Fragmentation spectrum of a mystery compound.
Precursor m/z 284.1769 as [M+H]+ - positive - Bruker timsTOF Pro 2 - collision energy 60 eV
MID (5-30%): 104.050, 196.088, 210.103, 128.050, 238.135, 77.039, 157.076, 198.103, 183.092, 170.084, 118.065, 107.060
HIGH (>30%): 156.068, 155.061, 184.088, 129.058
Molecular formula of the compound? C17H21N3O
Give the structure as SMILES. COCC1CCN(c2ccnc(-c3ccccc3)n2)CC1
